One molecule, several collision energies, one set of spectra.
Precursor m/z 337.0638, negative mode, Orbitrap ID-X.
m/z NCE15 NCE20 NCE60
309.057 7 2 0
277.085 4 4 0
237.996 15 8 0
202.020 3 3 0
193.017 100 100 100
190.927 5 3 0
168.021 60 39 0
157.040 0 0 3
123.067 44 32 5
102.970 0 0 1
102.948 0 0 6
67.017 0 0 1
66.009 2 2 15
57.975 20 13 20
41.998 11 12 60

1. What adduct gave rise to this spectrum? [M-H]-
2. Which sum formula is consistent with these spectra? C13H15ClN6OS
3. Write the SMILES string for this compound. CCCn1nnc(NC(=S)NC(=O)c2ccc(C)cc2Cl)n1
